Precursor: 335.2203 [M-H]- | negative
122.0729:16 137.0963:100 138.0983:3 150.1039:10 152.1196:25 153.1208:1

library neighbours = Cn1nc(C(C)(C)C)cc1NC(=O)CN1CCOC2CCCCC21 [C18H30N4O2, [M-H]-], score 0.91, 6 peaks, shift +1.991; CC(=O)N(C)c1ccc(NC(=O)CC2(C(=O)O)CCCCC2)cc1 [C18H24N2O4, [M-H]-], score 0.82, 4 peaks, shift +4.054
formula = C16H28N6O2
name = 2-(4-{[(3-tert-butyl-1-methyl-1H-pyrazol-5-yl)carbamoyl]amino}piperidin-1-yl)acetamide
smiles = Cn1nc(C(C)(C)C)cc1NC(=O)NC1CCN(CC(N)=O)CC1
instrument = Bruker timsTOF Pro 2
collision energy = 60 eV
ccs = 200.5
